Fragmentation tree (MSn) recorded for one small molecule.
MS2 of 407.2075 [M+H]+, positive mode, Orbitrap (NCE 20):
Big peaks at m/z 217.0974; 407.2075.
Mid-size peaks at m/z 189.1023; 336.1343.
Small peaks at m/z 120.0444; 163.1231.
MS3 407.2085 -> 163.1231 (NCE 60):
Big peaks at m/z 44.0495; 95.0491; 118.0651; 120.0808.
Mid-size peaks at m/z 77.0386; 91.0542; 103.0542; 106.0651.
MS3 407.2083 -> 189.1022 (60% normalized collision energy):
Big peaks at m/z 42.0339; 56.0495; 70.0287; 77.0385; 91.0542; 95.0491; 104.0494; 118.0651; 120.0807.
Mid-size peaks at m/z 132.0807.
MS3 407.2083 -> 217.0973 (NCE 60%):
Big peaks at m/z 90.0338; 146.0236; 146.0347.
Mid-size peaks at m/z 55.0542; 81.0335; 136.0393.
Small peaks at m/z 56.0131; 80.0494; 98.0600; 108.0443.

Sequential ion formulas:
C23H27N4O3+ -(C13H12N2O3)-> C10H15N2+
C23H27N4O3+ -(C12H14N2O2)-> C11H13N2O+
C23H27N4O3+ -(C11H14N2O)-> C12H13N2O2+
Q: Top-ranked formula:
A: C23H26N4O3
Q: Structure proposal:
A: O=C(Nc1ccc(C(=O)N2CCCC2)cc1)C(=O)N1CCN(c2ccccc2)CC1
